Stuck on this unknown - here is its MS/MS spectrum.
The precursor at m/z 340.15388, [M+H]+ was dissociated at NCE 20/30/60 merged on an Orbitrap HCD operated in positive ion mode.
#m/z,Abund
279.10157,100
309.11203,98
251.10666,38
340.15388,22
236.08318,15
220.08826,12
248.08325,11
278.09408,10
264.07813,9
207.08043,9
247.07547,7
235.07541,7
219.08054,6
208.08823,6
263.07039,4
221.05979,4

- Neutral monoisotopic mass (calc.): 339.1471
- formula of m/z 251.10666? C17H15O2+
- Losses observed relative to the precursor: CH5N (methylamine) to 309.11203
- What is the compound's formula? C20H21NO4
- Which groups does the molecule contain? methoxy, tertiary amine, benzene ring
- Molecule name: L-dicentrine
- Suggested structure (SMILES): COc1cc2c(cc1OC)-c1c3c(cc4c1C(C2)N(C)CC4)OCO3
- Taxa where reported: Stephania pierrei, Stephania abyssinica and 25 more
